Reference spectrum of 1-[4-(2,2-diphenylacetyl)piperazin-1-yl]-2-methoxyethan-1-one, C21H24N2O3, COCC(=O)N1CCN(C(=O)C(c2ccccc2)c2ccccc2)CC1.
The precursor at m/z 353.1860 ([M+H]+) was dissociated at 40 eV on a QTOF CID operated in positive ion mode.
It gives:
strong (>30%): 167.0861 [C13H11+]
medium (5-30%): 116.0712 [C5H10NO2+] 152.0630 159.1134 [C7H15N2O2+] 165.0705 [C13H9+]
weak (<5%): 99.0925 [C5H11N2+]
